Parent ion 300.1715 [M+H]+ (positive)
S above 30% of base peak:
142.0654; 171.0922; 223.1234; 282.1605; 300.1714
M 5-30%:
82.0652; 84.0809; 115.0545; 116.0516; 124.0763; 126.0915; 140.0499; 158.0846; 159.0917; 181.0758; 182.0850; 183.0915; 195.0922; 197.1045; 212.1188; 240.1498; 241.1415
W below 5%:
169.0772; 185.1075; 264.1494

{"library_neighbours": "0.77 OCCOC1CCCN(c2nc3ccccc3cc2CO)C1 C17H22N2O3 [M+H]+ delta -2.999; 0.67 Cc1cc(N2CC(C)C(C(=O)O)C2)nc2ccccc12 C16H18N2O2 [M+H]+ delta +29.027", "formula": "C17H21N3O2", "fragments": "282.1605 C17H20N3O+, 240.1498 C15H18N3+, 223.1234 C15H15N2+, 171.0922 C11H11N2+, 142.0654 C10H8N+", "diagnostic_ions": "84.0809 = tetrahydropyridinium (piperidine type)", "smiles": "CC(=O)NC1CCCN(c2nc3ccccc3cc2CO)C1", "instrument": "Bruker timsTOF Pro 2", "collision_energy": "stepped 20/40/60 eV", "ccs": "167.7"}
